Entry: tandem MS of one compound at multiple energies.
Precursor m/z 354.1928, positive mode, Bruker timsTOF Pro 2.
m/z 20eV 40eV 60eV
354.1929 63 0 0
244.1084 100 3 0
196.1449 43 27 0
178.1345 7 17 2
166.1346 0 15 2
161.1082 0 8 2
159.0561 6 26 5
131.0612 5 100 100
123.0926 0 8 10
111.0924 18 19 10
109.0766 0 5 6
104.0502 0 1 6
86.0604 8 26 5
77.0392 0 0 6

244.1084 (C13H14N3O2+) dominates at low energy and 131.0612 (C8H7N2+) at high energy.
Adduct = [M+H]+
Fragments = 244.1084 C13H14N3O2+; 196.1449 C10H18N3O+; 178.1345 C10H16N3+; 166.1346 C9H16N3+; 159.0561 C9H7N2O+; 131.0612 C8H7N2+; 111.0924 C6H11N2+; 86.0604 C4H8NO+
Formula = C19H23N5O2
Smiles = C1COC(c2c(C)nn(C)c2C)C1NC(=O)Cc1ccc2[nH]ncc2c1
